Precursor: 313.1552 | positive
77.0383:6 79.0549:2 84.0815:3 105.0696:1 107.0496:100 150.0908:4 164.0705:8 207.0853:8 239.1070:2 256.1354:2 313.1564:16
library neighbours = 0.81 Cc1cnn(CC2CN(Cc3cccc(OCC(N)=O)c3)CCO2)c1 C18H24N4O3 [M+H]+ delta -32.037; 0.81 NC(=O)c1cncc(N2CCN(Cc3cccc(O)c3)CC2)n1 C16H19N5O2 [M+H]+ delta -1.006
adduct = [M+H]+
candidate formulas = C11H26ClN4O2P (-0.9 ppm), C18H20N2O3 (+1.7 ppm), C13H20F4N2O2 (+5.9 ppm), C11H17FN8O2 (+6.6 ppm); 37 CHNOPSFCl formulas within 10 ppm
formula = C18H20N2O3
precursor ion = C18H21N2O3+
rdbe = 10
smiles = CN(Cc1cccc(O)c1)C(=O)NCC1Cc2ccccc2O1
instrument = Bruker timsTOF Pro 2
collision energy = stepped 20/40 eV
ccs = 173.3
